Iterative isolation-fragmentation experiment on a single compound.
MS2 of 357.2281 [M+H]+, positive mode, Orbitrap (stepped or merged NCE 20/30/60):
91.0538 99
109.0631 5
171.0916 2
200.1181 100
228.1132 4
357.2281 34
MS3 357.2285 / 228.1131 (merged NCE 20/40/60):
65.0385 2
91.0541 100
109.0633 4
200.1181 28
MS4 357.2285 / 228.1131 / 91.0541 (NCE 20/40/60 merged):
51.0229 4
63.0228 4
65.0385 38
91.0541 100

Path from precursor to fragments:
C20H29N4O2+, minus C7H15NO gives C13H14N3O+, minus C6H7N3O gives C7H7+
1. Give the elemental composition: C20H28N4O2
2. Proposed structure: C1CC(C(C)NC(=O)C(N)Cc2cn(Cc3ccccc3)cn2)CCO1
